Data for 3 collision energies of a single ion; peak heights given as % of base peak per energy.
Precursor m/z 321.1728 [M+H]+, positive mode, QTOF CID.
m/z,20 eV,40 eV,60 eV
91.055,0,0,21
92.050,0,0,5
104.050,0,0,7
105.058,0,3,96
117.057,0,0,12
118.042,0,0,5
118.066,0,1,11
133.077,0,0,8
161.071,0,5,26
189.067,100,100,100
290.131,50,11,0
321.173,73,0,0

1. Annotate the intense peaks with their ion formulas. 290.131 C15H17FN3O2+; 189.067 C10H9N2O2+; 161.071 C9H9N2O+; 118.066 C5H9FNO+
2. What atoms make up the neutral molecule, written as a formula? C16H21FN4O2
3. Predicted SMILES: CNCC1CC(F)CN1C(=O)c1ccc(N2CCNC2=O)cc1
